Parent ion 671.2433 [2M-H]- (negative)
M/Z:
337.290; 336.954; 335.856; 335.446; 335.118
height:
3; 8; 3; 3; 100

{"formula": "C15H20N4O3S", "instrument": "Bruker timsTOF Pro 2", "collision_energy": "20 eV", "ccs": "252.7"}
